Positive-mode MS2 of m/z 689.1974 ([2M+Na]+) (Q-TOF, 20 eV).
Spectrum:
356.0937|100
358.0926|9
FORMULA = C17H19NO4S
FRAGMENTS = 356.0937 C17H19NNaO4S+
